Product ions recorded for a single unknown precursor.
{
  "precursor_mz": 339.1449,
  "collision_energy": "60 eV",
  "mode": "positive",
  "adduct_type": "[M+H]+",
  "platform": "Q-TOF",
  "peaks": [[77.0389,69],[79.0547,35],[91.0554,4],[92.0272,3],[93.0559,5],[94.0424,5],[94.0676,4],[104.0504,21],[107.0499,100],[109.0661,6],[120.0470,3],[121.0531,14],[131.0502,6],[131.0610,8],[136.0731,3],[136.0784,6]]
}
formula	C18H18N4O3
smiles	c1cccc(OC)c1C(NC(=O)Nc1ccccc1)c1noc(C)n1
